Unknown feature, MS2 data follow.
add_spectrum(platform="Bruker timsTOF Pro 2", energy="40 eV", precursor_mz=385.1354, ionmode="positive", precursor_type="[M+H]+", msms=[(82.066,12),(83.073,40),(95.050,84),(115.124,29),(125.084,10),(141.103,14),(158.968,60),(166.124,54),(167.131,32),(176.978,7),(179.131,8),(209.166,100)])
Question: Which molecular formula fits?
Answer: C18H25ClN2O3S
Question: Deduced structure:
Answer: CNCC1CCN(C(=O)C2(S(=O)(=O)c3ccc(Cl)cc3)CCCC2)C1
